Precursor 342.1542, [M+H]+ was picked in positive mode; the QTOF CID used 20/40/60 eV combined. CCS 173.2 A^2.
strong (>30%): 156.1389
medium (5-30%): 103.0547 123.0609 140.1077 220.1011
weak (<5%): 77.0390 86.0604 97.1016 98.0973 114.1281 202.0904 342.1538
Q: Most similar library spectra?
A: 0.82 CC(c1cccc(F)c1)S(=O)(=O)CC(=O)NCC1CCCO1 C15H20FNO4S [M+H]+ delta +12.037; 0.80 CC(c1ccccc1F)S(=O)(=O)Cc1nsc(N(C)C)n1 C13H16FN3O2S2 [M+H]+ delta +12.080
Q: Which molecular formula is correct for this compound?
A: C17H24FNO3S
Q: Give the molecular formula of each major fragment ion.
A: 220.1011 C9H18NO3S+, 156.1389 C9H18NO+, 140.1077 C8H14NO+, 123.0609 C8H8F+, 103.0547 C8H7+
Q: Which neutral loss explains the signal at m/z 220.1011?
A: C8H7F
Q: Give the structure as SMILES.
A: CC1CCCC(C)N1C(=O)CS(=O)(=O)C(C)c1cccc(F)c1
